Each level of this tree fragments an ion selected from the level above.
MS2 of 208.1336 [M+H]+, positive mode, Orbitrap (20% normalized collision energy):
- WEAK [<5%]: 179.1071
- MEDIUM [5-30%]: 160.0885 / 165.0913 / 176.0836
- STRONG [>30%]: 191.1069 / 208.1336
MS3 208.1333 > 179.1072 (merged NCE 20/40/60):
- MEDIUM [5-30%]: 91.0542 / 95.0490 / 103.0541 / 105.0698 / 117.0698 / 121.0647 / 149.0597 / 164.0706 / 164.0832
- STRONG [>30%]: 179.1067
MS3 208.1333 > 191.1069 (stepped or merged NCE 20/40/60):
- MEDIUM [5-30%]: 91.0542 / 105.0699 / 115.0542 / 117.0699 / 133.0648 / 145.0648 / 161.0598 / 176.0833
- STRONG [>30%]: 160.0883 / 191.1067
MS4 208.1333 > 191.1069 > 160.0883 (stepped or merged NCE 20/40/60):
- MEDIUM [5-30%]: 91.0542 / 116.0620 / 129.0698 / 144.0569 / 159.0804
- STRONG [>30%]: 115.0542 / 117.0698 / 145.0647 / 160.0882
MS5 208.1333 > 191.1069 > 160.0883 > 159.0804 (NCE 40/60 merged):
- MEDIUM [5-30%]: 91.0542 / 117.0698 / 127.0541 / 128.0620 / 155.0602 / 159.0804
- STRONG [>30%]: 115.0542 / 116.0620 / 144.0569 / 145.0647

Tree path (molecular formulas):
C12H18NO2+ -(CH3N)-> C11H15O2+
C12H18NO2+ -(H3N)-> C12H15O2+ -(CH3O)-> C11H12O+ -(H)-> C11H11O+
{"formula": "C12H17NO2", "smiles": "COc1cc2c(cc1OC)C(C)NCC2", "name": "Salsolidine"}
